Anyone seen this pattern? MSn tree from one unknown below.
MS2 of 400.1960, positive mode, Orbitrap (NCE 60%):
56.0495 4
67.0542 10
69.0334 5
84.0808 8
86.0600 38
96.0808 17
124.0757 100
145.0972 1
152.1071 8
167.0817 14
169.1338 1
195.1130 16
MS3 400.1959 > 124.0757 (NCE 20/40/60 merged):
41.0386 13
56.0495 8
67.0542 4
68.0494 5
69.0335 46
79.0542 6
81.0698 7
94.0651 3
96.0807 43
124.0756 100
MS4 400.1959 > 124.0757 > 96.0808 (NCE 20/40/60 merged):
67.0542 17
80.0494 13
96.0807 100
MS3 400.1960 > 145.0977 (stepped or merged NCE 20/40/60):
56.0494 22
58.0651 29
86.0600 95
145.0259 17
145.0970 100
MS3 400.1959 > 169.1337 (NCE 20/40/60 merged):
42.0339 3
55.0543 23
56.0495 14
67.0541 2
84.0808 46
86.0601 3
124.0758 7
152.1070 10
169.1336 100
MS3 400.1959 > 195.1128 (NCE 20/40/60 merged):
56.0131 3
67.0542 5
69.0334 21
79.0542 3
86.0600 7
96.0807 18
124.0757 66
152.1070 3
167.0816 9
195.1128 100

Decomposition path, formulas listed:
C18H25F3N5O2+ -(C11H15F3N4O)-> C7H10NO+ -(CO)-> C6H10N+
C18H25F3N5O2+ -(C9H8F3N3O)-> C9H17N2O+
C18H25F3N5O2+ -(C8H10F3N3)-> C10H15N2O2+
adduct: [M+H]+
formula: C18H24F3N5O2
smiles: O=C(Nc1cn(CC(F)(F)F)nc1C1CC1)N1CCC(N2CCCC2=O)CC1
